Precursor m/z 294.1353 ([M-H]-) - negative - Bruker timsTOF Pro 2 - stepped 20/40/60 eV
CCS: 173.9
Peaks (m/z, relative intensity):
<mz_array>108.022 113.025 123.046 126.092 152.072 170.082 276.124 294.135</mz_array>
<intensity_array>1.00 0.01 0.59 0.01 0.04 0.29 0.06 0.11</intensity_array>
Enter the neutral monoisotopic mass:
295.1420
Formula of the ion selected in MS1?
C15H20NO5-
Major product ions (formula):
276.124 C15H18NO4-, 170.082 C8H12NO3-, 152.072 C8H10NO2-, 123.046 C7H7O2-, 108.022 C6H4O2-
Determine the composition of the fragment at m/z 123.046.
C7H7O2-
Losses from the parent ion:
H2O (water) to 276.124
Determine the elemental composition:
C15H21NO5
Equivalents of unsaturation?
6
What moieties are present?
carboxylic acid, amide, methoxy, benzene ring
Give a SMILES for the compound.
COc1ccccc1OC(C)CNC(=O)C(C)CC(=O)O
